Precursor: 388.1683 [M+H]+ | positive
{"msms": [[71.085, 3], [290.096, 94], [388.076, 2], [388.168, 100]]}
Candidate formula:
C20H25N3O3S
Which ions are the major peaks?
290.096 C14H16N3O2S+
Predicted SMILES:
CCC(CC)C(=O)Nc1nc(-c2ccc3c(c2)N(CC)C(=O)CO3)c(C)s1
Instrument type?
Orbitrap ID-X
Collision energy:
20% (normalized)
